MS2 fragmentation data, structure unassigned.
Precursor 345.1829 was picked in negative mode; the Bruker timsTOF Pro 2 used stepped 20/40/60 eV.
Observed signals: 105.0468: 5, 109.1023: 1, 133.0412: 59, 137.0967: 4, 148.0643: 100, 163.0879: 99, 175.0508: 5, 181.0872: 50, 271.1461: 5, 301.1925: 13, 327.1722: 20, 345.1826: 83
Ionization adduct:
[M-H]-
How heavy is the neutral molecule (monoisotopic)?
346.1893
Precursor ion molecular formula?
C19H25N2O4-
Base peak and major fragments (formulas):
327.1722 C19H23N2O3-, 301.1925 C18H25N2O2-, 181.0872 C10H13O3-, 163.0879 C9H11N2O-, 148.0643 C8H8N2O-
Which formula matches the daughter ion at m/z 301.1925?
C18H25N2O2-
What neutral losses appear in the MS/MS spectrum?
H2O (water) to 327.1722, CO2 (carbon dioxide) to 301.1925
What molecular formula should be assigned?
C19H26N2O4
How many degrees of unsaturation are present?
8
Substructures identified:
carboxylic acid; amide; benzene ring
Identify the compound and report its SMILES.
CC(=O)N(C)c1ccc(NC(=O)CC2(C(=O)O)CCCCCC2)cc1
